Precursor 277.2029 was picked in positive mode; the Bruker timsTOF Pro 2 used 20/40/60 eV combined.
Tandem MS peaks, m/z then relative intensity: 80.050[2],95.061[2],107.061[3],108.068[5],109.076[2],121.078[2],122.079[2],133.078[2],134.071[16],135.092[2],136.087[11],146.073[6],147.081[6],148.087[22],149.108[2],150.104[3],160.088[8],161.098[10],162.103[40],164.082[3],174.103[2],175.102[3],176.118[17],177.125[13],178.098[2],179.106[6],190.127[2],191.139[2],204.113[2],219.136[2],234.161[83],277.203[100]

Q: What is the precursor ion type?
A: [M+H]+
Q: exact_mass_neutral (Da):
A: 276.1950
Q: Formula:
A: C15H24N4O
Q: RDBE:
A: 6
Q: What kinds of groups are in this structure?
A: tertiary amine, aniline nitrogen, morpholine, pyrimidine
Q: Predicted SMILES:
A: C1(C)(C)CN(c2ncnc3c2CN(C)CC3)CC(C)O1
